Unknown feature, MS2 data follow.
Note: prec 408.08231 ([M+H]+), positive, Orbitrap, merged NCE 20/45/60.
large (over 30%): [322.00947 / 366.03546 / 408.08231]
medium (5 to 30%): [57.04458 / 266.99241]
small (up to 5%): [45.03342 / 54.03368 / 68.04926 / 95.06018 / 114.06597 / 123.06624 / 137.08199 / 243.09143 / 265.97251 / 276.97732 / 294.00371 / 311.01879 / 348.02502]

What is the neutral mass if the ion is [M+H]+? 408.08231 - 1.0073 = 407.0750 Da.
The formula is C17H19BrFN5O (-1.6 ppm, RDBE 10).
Fragment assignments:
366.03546 C14H14BrFN5O+, loss of propene (C3H6)
322.00947 C12H10BrFN5+, loss of C5H10O
266.99241 C11H9BrFN2+, loss of C6H11N3O
Bond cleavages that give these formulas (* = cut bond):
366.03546 *n1nc(C)nc1-c1cn(CCO)c(-c2ccc(Br)cc2F)n1
322.00947 *n1cc(-c2nc(C)nn2*)nc1-c1ccc(Br)cc1F
266.99241 *CCn1cc(*)nc1-c1ccc(Br)cc1F
Formula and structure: C17H19BrFN5O; Cc1nc(-c2cn(CCO)c(-c3ccc(Br)cc3F)n2)n(C(C)C)n1
